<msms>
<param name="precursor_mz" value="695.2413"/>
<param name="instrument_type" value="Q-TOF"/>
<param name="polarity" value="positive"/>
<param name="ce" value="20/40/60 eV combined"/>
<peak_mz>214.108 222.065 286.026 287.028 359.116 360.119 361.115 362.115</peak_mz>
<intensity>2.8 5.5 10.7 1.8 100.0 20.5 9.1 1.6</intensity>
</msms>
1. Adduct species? [2M+Na]+
2. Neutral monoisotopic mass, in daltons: 336.1256
3. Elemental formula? C15H20N4O3S
